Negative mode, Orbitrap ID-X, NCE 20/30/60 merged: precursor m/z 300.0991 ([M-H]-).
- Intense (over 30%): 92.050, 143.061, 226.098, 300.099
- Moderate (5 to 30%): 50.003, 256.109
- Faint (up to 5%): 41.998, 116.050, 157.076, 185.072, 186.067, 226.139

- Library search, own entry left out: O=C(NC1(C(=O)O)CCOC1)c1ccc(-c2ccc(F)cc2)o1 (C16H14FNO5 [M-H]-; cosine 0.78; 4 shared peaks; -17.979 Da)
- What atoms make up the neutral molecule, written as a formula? C15H15N3O4
- SMILES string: C1OCCC1(NC(=O)c1ccn(-c2ccccc2)n1)C(=O)O
